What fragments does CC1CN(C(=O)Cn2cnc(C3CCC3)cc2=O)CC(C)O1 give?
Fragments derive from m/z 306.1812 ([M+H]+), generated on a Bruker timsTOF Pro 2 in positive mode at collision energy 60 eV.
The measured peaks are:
68.050;18 <C4H6N+> | 70.065;36 <C4H8N+> | 71.073;16 <C4H9N+> | 77.039;24 | 79.055;16 <C6H7+> | 84.081;16 <C5H10N+> | 96.045;100 <C5H6NO+> | 107.061;11 <C6H7N2+> | 110.097;31 <C7H12N+> | 114.092;14 <C6H12NO+> | 128.108;88 <C7H14NO+> | 135.056;34 <C7H7N2O+>
CCS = 180.2
